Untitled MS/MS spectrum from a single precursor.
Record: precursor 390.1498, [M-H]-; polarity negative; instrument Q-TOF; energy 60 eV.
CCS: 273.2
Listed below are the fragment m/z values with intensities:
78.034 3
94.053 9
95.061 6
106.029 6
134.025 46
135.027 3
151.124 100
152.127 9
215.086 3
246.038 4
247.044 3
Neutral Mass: 391.1566
Precursor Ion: C19H24N3O4S-
Fragments: 215.086 C9H15N2O2S-; 151.124 C9H15N2-; 95.061 C5H7N2-
Formula: C19H25N3O4S
Rdbe: 9
Groups: carboxylic acid, aniline nitrogen, sulfonamide, benzene ring, pyrazole
Smiles: Cc1nn(CC(C)C)c(C)c1S(=O)(=O)N1CCC(C(=O)O)c2ccccc21
